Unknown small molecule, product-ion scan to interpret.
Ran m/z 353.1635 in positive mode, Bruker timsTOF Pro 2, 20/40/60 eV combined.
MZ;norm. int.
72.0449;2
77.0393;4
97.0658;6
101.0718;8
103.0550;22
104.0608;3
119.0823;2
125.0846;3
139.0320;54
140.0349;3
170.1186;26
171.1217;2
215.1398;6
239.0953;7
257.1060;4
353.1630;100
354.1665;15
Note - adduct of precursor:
[M+H]+
What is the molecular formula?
C18H25ClN2O3
Annotation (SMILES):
C1COCCC12CN(CC(=O)NC(C)c1ccc(Cl)cc1)CCO2
